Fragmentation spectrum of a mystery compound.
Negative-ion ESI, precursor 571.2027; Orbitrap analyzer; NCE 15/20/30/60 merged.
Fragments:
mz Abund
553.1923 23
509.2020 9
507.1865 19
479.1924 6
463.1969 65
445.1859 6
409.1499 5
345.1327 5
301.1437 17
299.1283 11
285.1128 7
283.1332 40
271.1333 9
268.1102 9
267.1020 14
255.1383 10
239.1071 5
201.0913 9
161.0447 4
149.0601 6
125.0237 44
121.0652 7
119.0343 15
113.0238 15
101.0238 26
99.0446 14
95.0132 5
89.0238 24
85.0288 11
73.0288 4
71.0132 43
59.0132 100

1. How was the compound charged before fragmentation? [M-H]-
2. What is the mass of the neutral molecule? 572.2105
3. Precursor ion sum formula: C26H35O14-
4. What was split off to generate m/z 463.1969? C2H4O5
5. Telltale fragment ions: 113.0238 = hexuronic-acid or hexose ring fragment; 59.0132 = acetate or sugar cross-ring ion
6. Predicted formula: C26H36O14
7. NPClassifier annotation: Terpenoids; Triterpenoids; Quassinoids
8. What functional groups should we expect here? lactone, alcohol, glycoside
9. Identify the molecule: Eurycomanol 2-O-
10. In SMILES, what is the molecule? C=C1C(O)C2(O)OCC34C(CC5C(C)=CC(OC6OC(CO)C(O)C(O)C6O)C(O)C5(C)C23)OC(=O)C(O)C14O
11. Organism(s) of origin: Eurycoma longifolia
